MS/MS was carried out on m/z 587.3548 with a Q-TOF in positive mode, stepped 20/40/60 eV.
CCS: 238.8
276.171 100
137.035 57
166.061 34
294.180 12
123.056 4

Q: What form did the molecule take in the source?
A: [2M+H]+
Q: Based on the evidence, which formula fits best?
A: C15H23N3O3
Q: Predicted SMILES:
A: c1(C(N)=O)c[nH]c(C(=O)NCC(C)(C)C2(O)CCCC2)c1
Q: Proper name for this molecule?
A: N2-[2-(1-hydroxycyclopentyl)-2-methylpropyl]-1H-pyrrole-2,4-dicarboxamide
